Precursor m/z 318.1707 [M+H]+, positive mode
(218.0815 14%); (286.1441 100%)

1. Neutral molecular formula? C18H23NO4
2. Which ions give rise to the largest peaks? 286.1441 C17H20NO3+; 218.0815 C12H12NO3+
3. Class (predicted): Organoheterocyclic compounds > Furopyridines
4. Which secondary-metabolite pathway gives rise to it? Alkaloids > Anthranilic acid alkaloids > Quinoline alkaloids
5. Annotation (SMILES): COc1c2c(nc3occc13)C(CC=C(C)C)(OC)C(O)CC2
6. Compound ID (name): Haplophyllidine
7. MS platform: Orbitrap ID-X
8. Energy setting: 15% (normalized)
